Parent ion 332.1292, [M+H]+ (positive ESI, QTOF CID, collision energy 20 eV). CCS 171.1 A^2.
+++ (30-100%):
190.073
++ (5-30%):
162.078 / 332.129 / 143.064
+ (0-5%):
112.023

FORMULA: C14H17N7OS
SMILES: Cc1nc(CN(C)C(=O)CN(C)c2ncnc3nc[nH]c23)cs1
